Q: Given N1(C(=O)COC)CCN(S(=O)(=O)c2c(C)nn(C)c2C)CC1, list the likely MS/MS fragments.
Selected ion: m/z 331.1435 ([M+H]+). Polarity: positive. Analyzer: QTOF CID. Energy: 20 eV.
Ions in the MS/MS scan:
123.0923 -- 3 | 155.1186 -- 2 | 157.0979 -- 19 | 173.0388 -- 100 | 175.0352 -- 5 | 193.0646 -- 5 | 271.1228 -- 27 | 331.1439 -- 49
